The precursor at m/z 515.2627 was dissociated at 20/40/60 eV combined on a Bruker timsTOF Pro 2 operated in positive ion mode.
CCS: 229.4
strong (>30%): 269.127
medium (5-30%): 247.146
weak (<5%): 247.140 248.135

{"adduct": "[2M+Na]+", "formula": "C14H18N2O2", "rdbe": "7"}
